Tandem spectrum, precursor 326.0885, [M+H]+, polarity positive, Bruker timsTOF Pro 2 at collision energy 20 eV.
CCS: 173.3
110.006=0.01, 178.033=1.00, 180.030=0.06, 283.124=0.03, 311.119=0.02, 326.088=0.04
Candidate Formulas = C11H16FNO9 (+1.0 ppm), C13H13F2N5OS (+1.0 ppm), C15H19NO3S2 (+1.8 ppm); 64 CHNOPSFCl formulas within 10 ppm
Formula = C15H19NO3S2
Fragments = 178.033 C9H8NOS+
Groups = thiophene
Smiles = Cc1oc(-c2ccsc2)nc1CS(=O)CC1CCCCO1
